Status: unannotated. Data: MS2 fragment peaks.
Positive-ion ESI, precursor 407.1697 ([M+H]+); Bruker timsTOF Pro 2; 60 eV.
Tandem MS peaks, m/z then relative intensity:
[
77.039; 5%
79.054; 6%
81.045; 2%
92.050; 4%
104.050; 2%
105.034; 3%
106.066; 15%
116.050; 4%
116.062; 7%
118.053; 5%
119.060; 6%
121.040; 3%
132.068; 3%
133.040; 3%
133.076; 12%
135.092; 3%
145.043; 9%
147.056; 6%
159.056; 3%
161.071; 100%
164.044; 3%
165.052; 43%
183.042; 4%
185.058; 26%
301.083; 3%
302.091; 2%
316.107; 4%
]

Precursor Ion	C20H22F3N4O2+
Formula	C20H21F3N4O2
Groups	amide, benzene ring, pyrazole, trifluoromethyl
Smiles	NC(=O)c1cnn2c1CC(CNC(=O)C1(c3cccc(C(F)(F)F)c3)CC1)CC2
